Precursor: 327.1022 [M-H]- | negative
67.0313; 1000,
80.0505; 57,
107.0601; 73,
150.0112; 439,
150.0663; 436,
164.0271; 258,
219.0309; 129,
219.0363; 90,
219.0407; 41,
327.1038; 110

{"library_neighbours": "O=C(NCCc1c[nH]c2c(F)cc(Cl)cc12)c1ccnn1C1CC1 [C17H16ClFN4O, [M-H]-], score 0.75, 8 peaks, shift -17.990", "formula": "C17H17ClN4O", "fragments": "219.0363 C11H8ClN2O-, 164.0271 C9H7ClN-, 150.0663 C7H8N3O-, 150.0112 C8H5ClN-, 107.0601 C6H7N2-, 67.0313 C3H3N2-", "smiles": "O=C(NCCc1c[nH]c2ccc(Cl)cc12)c1ccnn1C1CC1", "instrument": "Bruker timsTOF Pro 2", "collision_energy": "40 eV", "ccs": "172.7"}
